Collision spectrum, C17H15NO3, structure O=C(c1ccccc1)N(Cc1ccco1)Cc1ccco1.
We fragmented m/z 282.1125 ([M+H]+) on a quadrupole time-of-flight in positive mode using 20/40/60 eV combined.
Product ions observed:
214.087 <2>
161.061 <2>
134.061 <8>
105.034 <36>
81.034 <100>
77.039 <11>
